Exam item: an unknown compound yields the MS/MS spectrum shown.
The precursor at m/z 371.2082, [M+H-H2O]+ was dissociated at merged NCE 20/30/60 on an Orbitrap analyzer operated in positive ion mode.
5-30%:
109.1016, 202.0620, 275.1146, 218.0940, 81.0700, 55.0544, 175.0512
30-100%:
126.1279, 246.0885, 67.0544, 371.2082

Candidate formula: C20H28N4O4
Annotated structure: O=C(NCC1(O)CCCCCC1)Nc1ccc2nc(N3CCOCC3)oc2c1
Which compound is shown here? 1-[(1-hydroxycycloheptyl)methyl]-3-[2-(morpholin-4-yl)-1,3-benzoxazol-6-yl]urea
